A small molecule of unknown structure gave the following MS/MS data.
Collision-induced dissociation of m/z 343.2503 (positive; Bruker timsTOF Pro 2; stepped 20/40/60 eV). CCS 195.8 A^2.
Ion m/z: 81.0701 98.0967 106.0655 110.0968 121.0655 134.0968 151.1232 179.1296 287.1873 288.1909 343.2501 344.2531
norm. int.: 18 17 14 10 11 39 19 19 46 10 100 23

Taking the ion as [M+H]+, the neutral mass is 343.2503 - 1.0073 = 342.2430 Da.
13 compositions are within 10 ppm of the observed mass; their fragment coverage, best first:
C20H30N4O +3.1 ppm, 85%
C17H31FN4O2 -0.2 ppm, 65%
C17H34N4OS -6.7 ppm, 65%
C13H27FN10 +7.6 ppm, 60%
C18H35N2O2P -1.7 ppm, 56%
C20H30N4O is favoured by the fragmentation data (+3.1 ppm; RDBE 8).
Observed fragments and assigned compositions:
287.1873 C16H23N4O+, loss of butene (C4H8)
179.1296 C9H15N4+, loss of C11H16O
134.0968 C9H12N+, loss of C11H19N3O
98.0967 C6H12N+, loss of C14H19N3O
81.0701 C6H9+, loss of C14H22N4O
Matched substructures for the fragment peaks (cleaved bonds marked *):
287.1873 *n1cc(CNC2CCCCC2Oc2cccc(C)c2)nn1
98.0967 *NC1CCCCC1*
81.0701 *C1CCCCC1*
With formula C20H30N4O, the structure that explains the spectrum is C1CCCC(Oc2cccc(C)c2)C1NCc1cn(C(C)(C)C)nn1.
